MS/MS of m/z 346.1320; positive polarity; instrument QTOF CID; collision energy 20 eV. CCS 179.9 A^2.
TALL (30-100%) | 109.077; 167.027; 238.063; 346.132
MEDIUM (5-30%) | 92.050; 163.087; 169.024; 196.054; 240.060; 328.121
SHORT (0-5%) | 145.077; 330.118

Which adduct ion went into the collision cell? [M+H]+
Proposed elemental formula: C18H20ClN3O2
Give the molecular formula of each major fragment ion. 238.063 C12H13ClNO2+; 167.027 C9H8ClO+; 109.077 C6H9N2+
Annotated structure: Cc1cc(Cl)c(C(=O)NCCC(=O)NCc2ccccn2)cc1C
